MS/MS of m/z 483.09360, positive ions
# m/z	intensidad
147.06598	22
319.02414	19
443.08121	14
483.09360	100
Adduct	[M+H]+
Candidate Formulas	C16H16FN8O7P (-0.1 ppm), C23H14ClF3N6O (-1.3 ppm), C15H26ClF2N2O7PS (+1.7 ppm), C13H22F3N4O8PS (+3.1 ppm), C19H19ClN4O9 (+4.7 ppm); 247 CHNOPSFCl formulas within 5 ppm
Formula	C23H14ClF3N6O
Smiles	[O-][n+]1cccc(-c2nc3c(Cl)cccc3cc2C(Nc2ncnc3cccnc23)C(F)(F)F)c1
Name	Seletalisib
Instrument	Orbitrap ID-X
Collision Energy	20% (normalized)
